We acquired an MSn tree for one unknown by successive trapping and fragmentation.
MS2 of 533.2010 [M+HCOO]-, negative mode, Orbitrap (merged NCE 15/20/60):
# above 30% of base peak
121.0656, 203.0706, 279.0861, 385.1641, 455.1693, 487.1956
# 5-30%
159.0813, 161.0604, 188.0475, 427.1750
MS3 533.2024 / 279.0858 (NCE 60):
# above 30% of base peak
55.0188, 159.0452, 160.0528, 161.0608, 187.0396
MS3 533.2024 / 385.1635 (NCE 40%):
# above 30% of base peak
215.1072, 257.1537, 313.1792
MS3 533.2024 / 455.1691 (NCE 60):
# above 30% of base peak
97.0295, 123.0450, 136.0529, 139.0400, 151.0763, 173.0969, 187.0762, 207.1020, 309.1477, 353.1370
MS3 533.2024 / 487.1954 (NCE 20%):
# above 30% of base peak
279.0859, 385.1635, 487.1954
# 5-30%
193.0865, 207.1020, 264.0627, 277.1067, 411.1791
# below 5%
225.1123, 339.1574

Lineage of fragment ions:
C27H33O11-, minus C13H18O5 gives C14H15O6-
C27H33O11-, minus C5H8O5 gives C22H25O6-
C27H33O11-, minus C2H6O3 gives C25H27O8-
C27H33O11-, minus CH2O2 gives C26H31O9-
formula	C26H32O9
class	Steroid lactones
smiles	C=C1CC2(O)C3(C)CCC(=O)C(C)(C)C3=C(O)C(=O)C2(C)C2C(=O)OC(C)(C(=O)OC)C(=O)C12C
name	Terretonin
